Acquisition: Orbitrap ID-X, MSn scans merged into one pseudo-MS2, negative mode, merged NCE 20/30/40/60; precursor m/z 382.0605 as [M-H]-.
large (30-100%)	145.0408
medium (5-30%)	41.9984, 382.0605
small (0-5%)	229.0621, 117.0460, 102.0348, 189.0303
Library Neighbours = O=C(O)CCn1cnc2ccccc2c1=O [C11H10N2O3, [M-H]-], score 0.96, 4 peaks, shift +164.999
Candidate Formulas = C12H13F4N5O3S (+0.7 ppm), C9H18Cl2F3N7S (+1.1 ppm), C19H14ClN3O4 (+1.3 ppm), C18H19Cl2NO4 (-3.5 ppm); 79 CHNOPSFCl formulas within 5 ppm
Formula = C19H14ClN3O4
Fragments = 145.0408 C8H5N2O-, 41.9984 CNO-
Diagnostic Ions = 41.9984 = cyanate
Smiles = O=C(OC1CCN(c2ccccc2Cl)C1=O)c1n[nH]c(=O)c2ccccc12
